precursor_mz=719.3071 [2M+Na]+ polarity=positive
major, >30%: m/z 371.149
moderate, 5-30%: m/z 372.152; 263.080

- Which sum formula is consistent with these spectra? C20H20N4O2
- Note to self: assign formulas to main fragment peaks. 263.080 C14H12N2NaO2+
- Substructures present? amide; benzene ring; pyridine
- Structure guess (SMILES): c1ccc(CNC(=O)CCNC(=O)c2cc(C)c3ccccc3n2)nc1
- Identity: 3-[(4-methylquinolin-2-yl)formamido]-N-[(pyridin-2-yl)methyl]propanamide
- MS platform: Bruker timsTOF Pro 2
- Energy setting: 60 eV
- Collision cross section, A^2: 254.8
